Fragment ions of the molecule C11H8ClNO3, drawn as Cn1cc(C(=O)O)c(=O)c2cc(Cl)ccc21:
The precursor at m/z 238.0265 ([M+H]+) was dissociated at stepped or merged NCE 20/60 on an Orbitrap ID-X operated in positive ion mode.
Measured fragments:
big peaks (>30%): 238.0262
mid-size peaks (5-30%): 128.0494, 129.0572, 146.0600, 164.0261, 176.0263, 192.0210
small peaks (<5%): 102.0463
